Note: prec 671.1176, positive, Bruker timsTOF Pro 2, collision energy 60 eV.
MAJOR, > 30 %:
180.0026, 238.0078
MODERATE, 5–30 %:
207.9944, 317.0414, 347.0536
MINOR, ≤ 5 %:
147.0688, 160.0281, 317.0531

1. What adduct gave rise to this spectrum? [2M+Na]+
2. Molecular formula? C16H14F2O3S
3. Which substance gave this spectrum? 6-fluoro-8-{[(2-fluorophenyl)methanesulfinyl]methyl}-2,4-dihydro-1,3-benzodioxine
4. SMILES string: O=S(Cc1ccccc1F)Cc1cc(F)cc2c1OCOC2
